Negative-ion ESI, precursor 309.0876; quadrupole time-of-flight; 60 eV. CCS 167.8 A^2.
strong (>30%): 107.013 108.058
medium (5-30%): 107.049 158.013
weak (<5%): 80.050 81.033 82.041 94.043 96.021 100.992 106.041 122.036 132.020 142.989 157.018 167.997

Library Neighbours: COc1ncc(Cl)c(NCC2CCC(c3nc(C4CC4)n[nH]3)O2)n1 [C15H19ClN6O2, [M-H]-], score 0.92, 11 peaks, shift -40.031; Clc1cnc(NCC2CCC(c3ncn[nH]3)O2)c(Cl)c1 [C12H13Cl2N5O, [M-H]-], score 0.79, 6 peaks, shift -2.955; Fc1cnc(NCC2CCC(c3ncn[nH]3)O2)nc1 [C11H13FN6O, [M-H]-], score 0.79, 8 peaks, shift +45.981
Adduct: [M-H]-
Neutral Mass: 310.0945
Formula: C12H15ClN6O2
Smiles: n1cnc(C2CCC(CNc3nc(OC)ncc3Cl)O2)[nH]1
